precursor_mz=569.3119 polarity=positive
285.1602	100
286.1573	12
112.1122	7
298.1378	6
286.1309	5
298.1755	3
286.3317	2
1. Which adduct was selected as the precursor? [2M+H]+
2. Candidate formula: C17H20N2O2
3. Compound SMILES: CC1CC(CO)CCN1C(=O)c1cccc2ncccc12
4. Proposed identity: [(2S,4S)-2-methyl-1-(quinoline-5-carbonyl)piperidin-4-yl]methanol
5. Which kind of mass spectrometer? Bruker timsTOF Pro 2
6. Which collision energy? 20 eV
7. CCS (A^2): 228.6
